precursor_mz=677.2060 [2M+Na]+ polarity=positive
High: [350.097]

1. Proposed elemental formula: C16H16F3NO3
2. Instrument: Bruker timsTOF Pro 2
3. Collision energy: 40 eV
4. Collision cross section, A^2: 248.1
